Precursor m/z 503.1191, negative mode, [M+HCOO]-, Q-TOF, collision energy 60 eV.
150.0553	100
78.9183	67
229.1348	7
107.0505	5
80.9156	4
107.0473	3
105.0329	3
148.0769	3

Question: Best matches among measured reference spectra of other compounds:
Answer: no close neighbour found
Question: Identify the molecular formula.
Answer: C23H27BrN2O3
Question: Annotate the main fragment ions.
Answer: 229.1348 C14H17N2O-; 150.0553 C8H8NO2-; 78.9183 Br-
Question: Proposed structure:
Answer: NC(=O)Cc1ccc(OCC(=O)NC2(Cc3ccc(Br)cc3)CCCCC2)cc1
